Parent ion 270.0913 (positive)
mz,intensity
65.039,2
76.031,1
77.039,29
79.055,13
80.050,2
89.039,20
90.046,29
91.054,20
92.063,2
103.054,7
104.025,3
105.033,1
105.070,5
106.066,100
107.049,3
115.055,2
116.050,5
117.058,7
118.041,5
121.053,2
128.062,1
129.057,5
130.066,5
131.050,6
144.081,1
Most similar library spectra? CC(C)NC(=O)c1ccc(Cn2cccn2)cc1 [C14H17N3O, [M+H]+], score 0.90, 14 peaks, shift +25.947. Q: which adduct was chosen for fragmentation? [M+H]+. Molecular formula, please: C11H15N3O3S. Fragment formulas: 106.066 C7H8N+, 90.046 C7H6+, 77.039 C6H5+. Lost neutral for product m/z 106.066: C4H8N2O3S. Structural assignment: NC(=O)c1ccc(CN(C2CC2)S(N)(=O)=O)cc1. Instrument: Bruker timsTOF Pro 2. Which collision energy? 60 eV. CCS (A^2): 165.8.
